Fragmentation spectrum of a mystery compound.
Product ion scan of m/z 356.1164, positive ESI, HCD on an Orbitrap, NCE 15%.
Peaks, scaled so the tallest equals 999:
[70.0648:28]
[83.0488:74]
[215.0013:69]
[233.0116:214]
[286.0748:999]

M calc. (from [M+H]+): 356.1164 - 1.0073 = 355.1091 Da
Formula: C16H21NO6S, +0.5 ppm, RDBE 7 (one of 42 candidates at 5 ppm).
Working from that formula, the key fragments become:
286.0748 C12H16NO5S+, loss of C4H6O
215.0013 C8H7O5S+, loss of C8H15NO
83.0488 C5H7O+, loss of C11H15NO5S
Candidate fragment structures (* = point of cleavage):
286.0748 *CN(C1CC1)S(=O)(=O)c1ccc(C(=O)O)cc1OC
215.0013 *S(=O)(=O)c1ccc(C(=O)O)cc1OC
83.0488 *CC1CCOC1
Hence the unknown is COc1cc(C(=O)O)ccc1S(=O)(=O)N(CC1CCOC1)C1CC1, corresponding to C16H21NO6S.
